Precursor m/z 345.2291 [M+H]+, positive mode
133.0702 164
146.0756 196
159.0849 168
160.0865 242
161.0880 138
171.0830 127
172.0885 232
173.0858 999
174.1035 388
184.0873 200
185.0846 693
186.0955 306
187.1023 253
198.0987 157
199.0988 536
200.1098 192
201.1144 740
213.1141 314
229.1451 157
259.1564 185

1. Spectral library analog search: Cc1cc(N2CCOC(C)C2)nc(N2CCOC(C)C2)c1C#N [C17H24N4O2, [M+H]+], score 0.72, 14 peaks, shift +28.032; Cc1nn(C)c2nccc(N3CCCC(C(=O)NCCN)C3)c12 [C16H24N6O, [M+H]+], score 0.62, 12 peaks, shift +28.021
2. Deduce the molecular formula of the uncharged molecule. C19H28N4O2
3. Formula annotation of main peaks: 201.1144 C11H13N4+; 199.0988 C11H11N4+; 185.0846 C10H9N4+
4. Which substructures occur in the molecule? nitrile, pyridine
5. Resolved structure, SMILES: Cc1cc(N2CCCOC(C)C2)c(C#N)c(N2CCCOC(C)C2)n1
6. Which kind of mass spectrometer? Bruker timsTOF Pro 2
7. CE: 60 eV
8. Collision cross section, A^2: 185.3
